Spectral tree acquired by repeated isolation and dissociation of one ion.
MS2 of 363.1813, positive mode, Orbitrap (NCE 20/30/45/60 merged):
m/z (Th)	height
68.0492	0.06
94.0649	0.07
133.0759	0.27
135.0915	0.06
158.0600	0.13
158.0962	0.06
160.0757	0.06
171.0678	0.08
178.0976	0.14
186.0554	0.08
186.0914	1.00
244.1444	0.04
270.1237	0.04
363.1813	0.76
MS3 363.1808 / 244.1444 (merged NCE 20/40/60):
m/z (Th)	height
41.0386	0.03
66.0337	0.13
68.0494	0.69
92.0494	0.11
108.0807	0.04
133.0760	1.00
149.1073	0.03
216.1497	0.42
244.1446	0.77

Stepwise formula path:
C21H23N4O2+, minus C7H5NO gives C14H18N3O+
1. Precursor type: [M+H]+
2. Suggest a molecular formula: C21H22N4O2
3. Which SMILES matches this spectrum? Cc1cc(C(=O)N2CCCC(c3nc4ccccc4o3)C2)nc(C2CC2)n1
